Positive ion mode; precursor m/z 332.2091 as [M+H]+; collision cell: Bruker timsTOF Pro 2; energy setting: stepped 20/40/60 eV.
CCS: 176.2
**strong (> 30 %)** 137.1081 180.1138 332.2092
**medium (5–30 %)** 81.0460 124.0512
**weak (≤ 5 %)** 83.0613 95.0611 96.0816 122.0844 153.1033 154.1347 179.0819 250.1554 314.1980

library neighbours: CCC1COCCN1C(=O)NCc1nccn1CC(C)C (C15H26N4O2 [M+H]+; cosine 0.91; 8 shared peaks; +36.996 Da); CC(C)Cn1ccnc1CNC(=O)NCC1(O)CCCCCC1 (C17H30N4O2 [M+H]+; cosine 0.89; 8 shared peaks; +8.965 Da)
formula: C17H25N5O2
fragments: 314.1980 C17H24N5O+; 180.1138 C9H14N3O+; 153.1033 C8H13N2O+; 137.1081 C8H13N2+; 124.0512 C5H6N3O+; 81.0460 C4H5N2+
smiles: CC(C)Cn1ccnc1CNC(=O)C1CCOC1c1ccnn1C
